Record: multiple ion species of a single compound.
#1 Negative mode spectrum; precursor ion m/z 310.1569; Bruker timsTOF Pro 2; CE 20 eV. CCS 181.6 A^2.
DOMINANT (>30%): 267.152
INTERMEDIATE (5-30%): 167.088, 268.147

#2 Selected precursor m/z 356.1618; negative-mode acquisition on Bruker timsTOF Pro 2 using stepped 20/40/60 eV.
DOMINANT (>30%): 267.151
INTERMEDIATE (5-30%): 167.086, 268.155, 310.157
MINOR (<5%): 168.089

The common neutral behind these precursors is 311.1642 from 310.1569 as [M-H]-; 311.1636 from 356.1618 as [M+HCOO]-.
1. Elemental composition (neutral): C18H21N3O2
2. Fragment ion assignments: from the [M+HCOO]- precursor, 310.157 C18H20N3O2-, 267.151 C17H19N2O-, 167.086 C13H11-
3. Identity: 2-(carbamoylamino)-N-({3'-methyl-[1,1'-biphenyl]-3-yl}methyl)propanamide
4. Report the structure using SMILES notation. Cc1cccc(-c2cccc(CNC(=O)C(C)NC(N)=O)c2)c1
